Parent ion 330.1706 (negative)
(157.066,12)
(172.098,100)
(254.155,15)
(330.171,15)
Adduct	[M-H]-
Formula	C19H25NO4
Fragments	254.155 C17H20NO-; 172.098 C8H14NO3-; 157.066 C11H9O-
Groups	carboxylic acid; amide; methoxy; benzene ring; piperidine
Smiles	COCC1(C(=O)O)CCCN(C(=O)Cc2ccc3c(c2)CCC3)C1
Name	1-[2-(2,3-dihydro-1H-inden-5-yl)acetyl]-3-(methoxymethyl)piperidine-3-carboxylic acid
Instrument	Bruker timsTOF Pro 2
Collision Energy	20/40/60 eV combined
Ccs	262.9
